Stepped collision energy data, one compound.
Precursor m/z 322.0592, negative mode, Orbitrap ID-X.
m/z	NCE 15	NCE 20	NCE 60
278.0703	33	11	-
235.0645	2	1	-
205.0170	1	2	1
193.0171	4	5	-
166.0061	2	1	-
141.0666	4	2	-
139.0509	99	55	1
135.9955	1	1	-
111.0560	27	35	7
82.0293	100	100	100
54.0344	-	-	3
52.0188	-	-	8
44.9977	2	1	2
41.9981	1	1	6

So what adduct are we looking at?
[M-H]-
Q: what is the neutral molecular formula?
C14H14ClN3O4
In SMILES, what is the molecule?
CN1N=C(C(=O)NC(C(=O)O)c2ccc(Cl)cc2)CCC1=O
